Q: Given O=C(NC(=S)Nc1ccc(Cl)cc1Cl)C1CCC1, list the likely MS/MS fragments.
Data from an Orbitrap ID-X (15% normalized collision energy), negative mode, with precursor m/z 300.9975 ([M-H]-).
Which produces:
**over 30%** 98.060 [C5H8NO-]
**5 to 30%** 300.995 [C12H11Cl2N2OS-] 265.019 [C12H10ClN2OS-] 242.013 201.927 [C7H2Cl2NS-] 184.966 159.971 [C6H4Cl2N-] 57.975 [CNS-]
